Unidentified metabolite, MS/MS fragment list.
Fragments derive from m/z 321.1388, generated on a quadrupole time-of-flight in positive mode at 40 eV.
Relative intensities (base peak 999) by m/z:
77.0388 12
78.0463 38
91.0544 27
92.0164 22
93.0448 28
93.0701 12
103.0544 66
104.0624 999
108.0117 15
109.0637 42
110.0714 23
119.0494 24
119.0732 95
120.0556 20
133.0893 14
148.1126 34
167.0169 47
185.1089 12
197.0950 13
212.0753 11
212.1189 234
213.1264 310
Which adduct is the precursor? [M+H]+
From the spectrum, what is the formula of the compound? C15H20N4O2S
SMILES: Cc1cncnc1NCc1ccc(CS(=O)(=O)N(C)C)cc1
